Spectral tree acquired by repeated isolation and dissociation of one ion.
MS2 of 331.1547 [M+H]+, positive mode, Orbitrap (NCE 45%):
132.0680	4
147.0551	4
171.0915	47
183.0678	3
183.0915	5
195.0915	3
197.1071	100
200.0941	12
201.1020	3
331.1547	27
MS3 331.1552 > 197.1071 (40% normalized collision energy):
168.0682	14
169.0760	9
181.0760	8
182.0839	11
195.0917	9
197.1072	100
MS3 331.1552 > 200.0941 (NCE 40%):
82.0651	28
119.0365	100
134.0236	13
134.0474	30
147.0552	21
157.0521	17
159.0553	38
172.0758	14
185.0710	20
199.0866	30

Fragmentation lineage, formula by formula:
C20H19N4O+ -(C7H6N2O)-> C13H13N2+
C20H19N4O+ -(C8H7N2)-> C12H12N2O+
Q: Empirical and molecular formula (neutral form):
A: C20H18N4O
Q: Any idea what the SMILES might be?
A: c1cnc2nc(C3CCN(c4nccc5occc45)CC3)ccc2c1
